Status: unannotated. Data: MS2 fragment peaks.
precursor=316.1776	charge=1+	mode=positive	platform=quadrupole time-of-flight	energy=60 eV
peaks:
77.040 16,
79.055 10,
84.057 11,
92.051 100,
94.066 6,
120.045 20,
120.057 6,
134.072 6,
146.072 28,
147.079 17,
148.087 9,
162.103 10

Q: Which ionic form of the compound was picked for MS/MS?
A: [M+H]+
Q: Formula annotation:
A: C16H21N5O2
Q: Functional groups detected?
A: amide; alcohol; pyridine
Q: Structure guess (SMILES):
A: Cc1cncc(C(=O)NCC2CC(c3nncn3C)CC2O)c1
